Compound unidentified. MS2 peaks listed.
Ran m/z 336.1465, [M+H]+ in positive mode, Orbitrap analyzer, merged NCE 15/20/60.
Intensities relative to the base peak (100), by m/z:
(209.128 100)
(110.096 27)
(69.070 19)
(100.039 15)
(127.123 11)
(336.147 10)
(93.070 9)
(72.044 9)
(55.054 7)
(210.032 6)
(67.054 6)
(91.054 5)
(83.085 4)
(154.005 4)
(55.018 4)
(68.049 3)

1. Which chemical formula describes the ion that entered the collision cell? C17H23ClN3O2+
2. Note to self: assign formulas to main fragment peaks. 209.128 C11H17N2O2+, 110.096 C7H12N+, 69.070 C5H9+
3. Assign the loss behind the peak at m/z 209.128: C6H6ClN
4. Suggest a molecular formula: C17H22ClN3O2
5. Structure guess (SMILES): CCC1CCCC1=NNC(=O)CCC(=O)Nc1ccccc1Cl
